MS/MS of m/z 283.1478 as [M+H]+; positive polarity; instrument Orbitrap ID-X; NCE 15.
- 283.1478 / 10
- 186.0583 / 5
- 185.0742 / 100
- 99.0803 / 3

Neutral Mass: 282.1402
Formula: C14H22N2O2S
Rdbe: 5
Smiles: CC(C)Cc1nc(C(=O)NC2(C)CCOCC2)cs1
